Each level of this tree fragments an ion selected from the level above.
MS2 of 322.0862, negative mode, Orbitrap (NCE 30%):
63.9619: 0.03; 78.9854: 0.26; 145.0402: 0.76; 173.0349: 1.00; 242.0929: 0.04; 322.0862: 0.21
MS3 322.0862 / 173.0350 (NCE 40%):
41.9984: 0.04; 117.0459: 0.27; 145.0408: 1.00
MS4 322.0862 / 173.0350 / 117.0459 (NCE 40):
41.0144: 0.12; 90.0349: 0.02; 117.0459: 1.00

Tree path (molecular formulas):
C14H16N3O4S-, minus C5H11NO2S gives C9H5N2O2-, minus C2O2 gives C7H5N2-
Adduct	[M-H]-
Formula	C14H17N3O4S
Smiles	CS(=O)(=O)C1CCN(C(=O)Cn2c(=O)[nH]c3ccccc32)C1
